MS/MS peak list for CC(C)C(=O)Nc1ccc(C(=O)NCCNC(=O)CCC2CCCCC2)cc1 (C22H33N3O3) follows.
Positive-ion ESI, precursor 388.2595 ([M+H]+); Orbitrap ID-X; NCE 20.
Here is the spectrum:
120.0444 (3), 181.1700 (58), 182.1538 (5), 190.0863 (100), 232.1446 (14), 233.1287 (21), 250.1550 (46), 388.2586 (27)
